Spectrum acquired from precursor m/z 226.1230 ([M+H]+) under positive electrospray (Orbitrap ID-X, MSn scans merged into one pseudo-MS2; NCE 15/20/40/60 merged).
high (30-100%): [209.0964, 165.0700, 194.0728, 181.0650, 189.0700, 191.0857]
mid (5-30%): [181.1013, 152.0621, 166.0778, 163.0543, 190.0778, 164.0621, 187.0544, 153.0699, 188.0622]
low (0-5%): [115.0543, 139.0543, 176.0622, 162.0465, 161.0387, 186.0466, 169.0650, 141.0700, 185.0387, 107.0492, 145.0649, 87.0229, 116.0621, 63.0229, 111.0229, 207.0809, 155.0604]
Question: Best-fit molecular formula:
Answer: C15H15NO
Question: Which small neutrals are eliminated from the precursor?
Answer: H3N (ammonia) to 209.0964
Question: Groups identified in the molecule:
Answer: phenol, primary amine, benzene ring
Question: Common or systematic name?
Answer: OG-L002
Question: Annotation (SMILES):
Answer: NC1CC1c1ccc(-c2cccc(O)c2)cc1
